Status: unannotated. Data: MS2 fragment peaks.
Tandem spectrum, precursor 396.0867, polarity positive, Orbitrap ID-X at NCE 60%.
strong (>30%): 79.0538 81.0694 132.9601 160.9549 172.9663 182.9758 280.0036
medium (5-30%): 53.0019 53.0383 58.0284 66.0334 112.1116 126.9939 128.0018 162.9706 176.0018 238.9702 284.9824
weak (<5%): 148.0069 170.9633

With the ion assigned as [M+H]+, the free molecule has mass 396.0867 - 1.0073 = 395.0794.
Entry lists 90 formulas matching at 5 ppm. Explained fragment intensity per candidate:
C13H18FN3O8S -1.1 ppm, 95%
C11H16Cl2FN9O2 +1.6 ppm, 97%
C17H19ClN3O4P -1.9 ppm, 99%
C10H16ClFN9O3P +2.0 ppm, 97%
C18H19Cl2N3O3 -2.3 ppm, 99%
Rather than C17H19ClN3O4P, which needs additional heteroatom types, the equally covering C18H19Cl2N3O3 is selected (-2.3 ppm, RDBE 10).
Sub-formulas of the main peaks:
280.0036 C12H8Cl2N3O+, loss of C6H12O2
160.9549 C6H3Cl2O+, loss of C12H17N3O2
132.9601 C5H3Cl2+, loss of C13H17N3O3
81.0694 C6H9+, loss of C12H11Cl2N3O3
79.0538 C6H7+, loss of C12H13Cl2N3O3
66.0334 C4H4N+, loss of C14H16Cl2N2O3
58.0284 C2H4NO+, loss of C16H16Cl2N2O2
In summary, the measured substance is CN(CC1(O)CCCC1)C(=O)c1ccc(Oc2cccc(Cl)c2Cl)nn1, of composition C18H19Cl2N3O3.
